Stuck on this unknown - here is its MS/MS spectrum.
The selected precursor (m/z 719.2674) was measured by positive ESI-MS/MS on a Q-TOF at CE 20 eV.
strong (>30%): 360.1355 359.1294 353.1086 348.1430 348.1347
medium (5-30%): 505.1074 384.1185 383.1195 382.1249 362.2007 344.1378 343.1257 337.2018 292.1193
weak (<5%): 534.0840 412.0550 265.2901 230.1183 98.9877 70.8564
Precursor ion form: [2M+H]+. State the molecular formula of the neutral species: C18H21N3O3S. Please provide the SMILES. CCn1c2ccccc2c2cc(NC(=O)CN(C)S(C)(=O)=O)ccc21.
